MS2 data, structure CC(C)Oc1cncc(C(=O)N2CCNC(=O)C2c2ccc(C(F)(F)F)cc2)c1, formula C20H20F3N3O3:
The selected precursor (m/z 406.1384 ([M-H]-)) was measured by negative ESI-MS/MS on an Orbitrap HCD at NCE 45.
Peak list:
41.9981: 100; 93.0215: 38; 241.0589: 27; 94.0293: 24; 180.0625: 15; 293.0539: 12; 337.1167: 7; 200.0323: 6; 269.0536: 5; 170.0218: 4; 200.0686: 4; 362.0751: 4; 121.0164: 4; 150.0554: 4; 145.0264: 3; 109.0164: 3
